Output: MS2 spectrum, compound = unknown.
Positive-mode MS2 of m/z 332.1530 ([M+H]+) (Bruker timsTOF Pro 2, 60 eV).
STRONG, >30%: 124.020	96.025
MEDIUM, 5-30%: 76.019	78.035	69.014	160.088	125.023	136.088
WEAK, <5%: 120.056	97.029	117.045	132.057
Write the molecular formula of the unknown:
C16H18FN5O2
Output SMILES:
COC1CC(c2nc(C3CC3)n[nH]2)N(C(=O)c2ccncc2F)C1
